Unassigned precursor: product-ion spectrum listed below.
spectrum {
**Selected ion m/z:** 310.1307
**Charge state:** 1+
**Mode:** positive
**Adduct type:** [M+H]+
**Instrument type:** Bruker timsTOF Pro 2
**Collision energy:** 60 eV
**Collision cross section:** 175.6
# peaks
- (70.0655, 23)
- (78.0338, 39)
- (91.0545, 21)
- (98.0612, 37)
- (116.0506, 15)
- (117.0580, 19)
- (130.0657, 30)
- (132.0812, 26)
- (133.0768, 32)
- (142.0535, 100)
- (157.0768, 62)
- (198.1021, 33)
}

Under [M+H]+, neutral M equals 310.1307 - 1.0073 = 309.1234 Da.
32 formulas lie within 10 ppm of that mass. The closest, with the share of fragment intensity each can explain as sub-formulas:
C13H16FN5O3 -1.0 ppm, 100%
C14H20N3O3P -2.6 ppm, 100%
C16H15N5O2 +2.7 ppm, 100%
C15H20ClN3O2 -3.2 ppm, 100%
Parsimony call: C16H15N5O2 (+2.7 ppm, RDBE 12) beats C13H16FN5O3, which covers the fragments equally but needs more heteroatom kinds.
Fragment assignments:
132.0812 C9H10N+, loss of C7H6N4O2
130.0657 C9H8N+, loss of C7H8N4O2
117.0580 C8H7N+, loss of C8H9N4O2
98.0612 C5H8NO+, loss of C11H8N4O
91.0545 C7H7+, loss of C9H9N5O2; benzyl/tropylium
78.0338 C5H4N+, loss of C11H12N4O2
70.0655 C4H8N+, loss of C12H8N4O2
In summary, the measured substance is N1(C(=O)c2ccc3nnnn3c2)CCOC(c2ccccc2)C1, of composition C16H15N5O2.
